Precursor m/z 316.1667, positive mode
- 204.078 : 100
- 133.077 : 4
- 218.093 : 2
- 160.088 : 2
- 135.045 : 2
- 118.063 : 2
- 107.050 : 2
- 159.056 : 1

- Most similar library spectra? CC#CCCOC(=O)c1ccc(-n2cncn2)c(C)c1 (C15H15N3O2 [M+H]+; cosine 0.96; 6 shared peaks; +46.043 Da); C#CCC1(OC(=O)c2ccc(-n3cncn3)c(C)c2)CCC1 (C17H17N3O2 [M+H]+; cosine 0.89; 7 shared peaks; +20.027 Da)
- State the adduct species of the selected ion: [M+H]+
- Calc. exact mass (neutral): 315.1583
- Formula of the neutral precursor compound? C17H21N3O3
- What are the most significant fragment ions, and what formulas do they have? 204.078 C10H10N3O2+
- Precursor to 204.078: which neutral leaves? C7H12O
- Connectivity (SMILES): COC1CCCC(OC(=O)c2ccc(-n3cncn3)c(C)c2)C1
- MS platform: Bruker timsTOF Pro 2
- Which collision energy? 40 eV
- Collision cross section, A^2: 189.8
